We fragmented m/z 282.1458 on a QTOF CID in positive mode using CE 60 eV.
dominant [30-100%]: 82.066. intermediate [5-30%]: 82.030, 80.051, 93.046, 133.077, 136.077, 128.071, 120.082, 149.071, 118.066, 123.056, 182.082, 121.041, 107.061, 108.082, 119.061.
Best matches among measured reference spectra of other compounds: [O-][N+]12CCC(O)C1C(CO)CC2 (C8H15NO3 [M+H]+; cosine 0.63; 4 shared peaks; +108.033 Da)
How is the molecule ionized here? [M+H]+
Formula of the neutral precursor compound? C13H19N3O4
MS2 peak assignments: 149.071 C8H9N2O+; 128.071 C6H10NO2+; 123.056 C6H7N2O+; 121.041 C6H5N2O+; 93.046 C5H5N2+; 82.066 C5H8N+; 82.030 C4H4NO+; 80.051 C5H6N+
Q: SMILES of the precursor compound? COCc1nc(OC)cc(N2CCC(C(=O)O)CC2)n1
